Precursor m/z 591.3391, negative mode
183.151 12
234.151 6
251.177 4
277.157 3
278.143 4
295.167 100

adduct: [2M-H]-
neutral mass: 296.1736
formula: C15H24N2O4
smiles: NC(=O)CN(CCC1CCCCC1)C(=O)C1CC1C(=O)O
instrument: Bruker timsTOF Pro 2
collision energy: stepped 20/40/60 eV
ccs: 240.0
